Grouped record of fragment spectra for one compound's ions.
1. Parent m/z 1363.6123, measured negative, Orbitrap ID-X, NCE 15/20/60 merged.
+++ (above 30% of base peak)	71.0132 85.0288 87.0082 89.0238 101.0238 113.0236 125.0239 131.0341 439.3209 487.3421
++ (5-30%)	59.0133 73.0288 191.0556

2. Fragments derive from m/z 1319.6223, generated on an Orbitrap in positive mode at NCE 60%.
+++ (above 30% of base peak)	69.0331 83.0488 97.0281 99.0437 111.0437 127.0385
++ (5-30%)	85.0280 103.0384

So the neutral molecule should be 1318.6141 from 1363.6123 as [M+HCOO]-, 1318.6150 from 1319.6223 as [M+H]+.
Formula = C63H98O29
Fragments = from the [M+HCOO]- precursor, 131.0341 C5H7O4-; 113.0236 C5H5O3-; 101.0238 C4H5O3-; 85.0288 C4H5O2-; 71.0132 C3H3O2-
Np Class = Terpenoids; Triterpenoids
Smiles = O1CC(OC(=O)CC(C)(O)CC(=O)O)C(O)C(O)C1OC1C(OC2C(O)CC3(C)C(CCC4(C)C3CC=C3C5CC(C)(C)CCC5(C(=O)OC5OCC(O)C(OC6OCC(O)C(O)C6O)C5OC5OC(C)C(O)C(O)C5O)C=CC34C)C2(C)C)OC(CO)C(O)C1O
Name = Tubeimoside 1
